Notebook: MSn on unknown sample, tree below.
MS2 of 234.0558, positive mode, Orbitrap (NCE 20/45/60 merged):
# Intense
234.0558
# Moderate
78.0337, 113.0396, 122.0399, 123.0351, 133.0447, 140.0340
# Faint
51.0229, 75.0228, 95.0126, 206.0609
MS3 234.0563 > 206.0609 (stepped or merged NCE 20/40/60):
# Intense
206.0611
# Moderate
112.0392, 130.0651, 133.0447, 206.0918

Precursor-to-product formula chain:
C12H9FNO3+ -(CO)-> C11H9FNO2+
Precursor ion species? [M+H]+
State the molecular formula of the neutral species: C12H8FNO3
Candidate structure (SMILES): O=C(O)c1ccc(=O)n(-c2ccc(F)cc2)c1
